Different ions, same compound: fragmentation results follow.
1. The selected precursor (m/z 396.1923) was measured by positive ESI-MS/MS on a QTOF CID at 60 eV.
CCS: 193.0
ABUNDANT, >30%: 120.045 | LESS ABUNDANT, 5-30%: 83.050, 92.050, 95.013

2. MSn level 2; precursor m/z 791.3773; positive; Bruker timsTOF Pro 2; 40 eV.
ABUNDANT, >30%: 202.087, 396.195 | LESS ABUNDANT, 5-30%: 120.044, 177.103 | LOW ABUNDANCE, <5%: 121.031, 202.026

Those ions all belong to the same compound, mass 395.1850 from 396.1923 as [M+H]+; 395.1850 from 791.3773 as [2M+H]+.
1. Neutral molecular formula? C22H25N3O4
2. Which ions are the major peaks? from the [2M+H]+ precursor, 202.087 C12H12NO2+, 177.103 C10H13N2O+, 120.044 C7H6NO+
3. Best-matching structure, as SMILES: CC1CC1C(=O)Nc1ccc(C(=O)NC2CCN(C(=O)c3ccco3)CC2)cc1
